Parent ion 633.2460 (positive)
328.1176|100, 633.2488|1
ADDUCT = [2M+Na]+
FORMULA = C17H15N5O
PRECURSOR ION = C34H30N10NaO2+
INSTRUMENT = Bruker timsTOF Pro 2
COLLISION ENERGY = 20 eV
CCS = 255.2
